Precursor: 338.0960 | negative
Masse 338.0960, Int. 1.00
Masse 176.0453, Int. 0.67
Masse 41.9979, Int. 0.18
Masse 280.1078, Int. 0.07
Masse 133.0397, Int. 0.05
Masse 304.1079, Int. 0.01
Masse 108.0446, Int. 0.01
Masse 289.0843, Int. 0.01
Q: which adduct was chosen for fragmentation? [M-H]-. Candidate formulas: C7H17ClF3N7O3 (-0.2 ppm), C10H13N9O5 (-2.0 ppm), C12H19ClF5NO2 (+2.4 ppm), C18H17N3O2S (-2.6 ppm), C26H13N (-4.5 ppm); 39 CHNOPSFCl formulas within 5 ppm. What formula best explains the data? C18H17N3O2S. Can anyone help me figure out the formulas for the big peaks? 133.0397 C7H5N2O-; 41.9979 CNO-. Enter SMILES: Cc1ccc(-c2nc(NC(=O)c3ccc(=O)n(C)c3)sc2C)cc1. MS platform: Orbitrap ID-X. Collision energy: stepped or merged NCE 20/45/60.
